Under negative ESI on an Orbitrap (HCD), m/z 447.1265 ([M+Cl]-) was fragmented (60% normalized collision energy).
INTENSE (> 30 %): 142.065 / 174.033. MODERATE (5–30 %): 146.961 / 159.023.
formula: C21H24N4O3S
precursor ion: C21H24ClN4O3S-
fragments: 159.023 C5H7N2O2S-
smiles: CCn1cnc(S(=O)(=O)N2CCC(C(=O)Nc3cccc4ccccc34)CC2)c1
name: 1-[(1-ETHYL-1H-IMIDAZOL-4-YL)SULFONYL]-N-(NAPHTHALEN-1-YL)PIPERIDINE-4-CARBOXAMIDE
